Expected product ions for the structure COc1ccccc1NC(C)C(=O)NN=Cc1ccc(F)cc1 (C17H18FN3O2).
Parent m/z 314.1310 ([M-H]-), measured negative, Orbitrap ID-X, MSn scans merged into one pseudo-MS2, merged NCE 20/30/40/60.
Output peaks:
41.998 (28%) 107.037 (11%) 109.046 (28%) 137.051 (24%) 161.072 (10%) 177.066 (11%) 193.097 (53%) 314.130 (100%)
